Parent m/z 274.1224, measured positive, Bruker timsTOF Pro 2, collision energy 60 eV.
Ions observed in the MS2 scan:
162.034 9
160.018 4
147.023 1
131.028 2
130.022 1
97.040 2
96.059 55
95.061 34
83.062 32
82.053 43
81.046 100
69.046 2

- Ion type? [M+H]+
- State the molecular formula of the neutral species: C11H19N3O3S
- Ring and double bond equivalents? 4
- Translate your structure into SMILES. CCC1(C)COCCN1S(=O)(=O)c1cn(C)cn1
